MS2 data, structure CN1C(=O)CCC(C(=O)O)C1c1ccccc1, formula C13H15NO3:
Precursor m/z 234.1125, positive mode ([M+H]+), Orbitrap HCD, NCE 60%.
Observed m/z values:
strong (>30%): 58.0285 [C2H4NO+] 91.0539 [C7H7+] 115.0539 [C9H7+] 117.0695 [C9H9+] 129.0695 [C10H9+] 143.0488 [C10H7O+]
medium (5-30%): 55.0176 [C3H3O+] 105.0332 120.0804 [C8H10N+] 128.0617 [C10H8+] 131.0852 [C10H11+] 145.0644 [C10H9O+] 157.0644 [C11H9O+]
weak (<5%): 95.0488 [C6H7O+] 116.0617 [C9H8+]
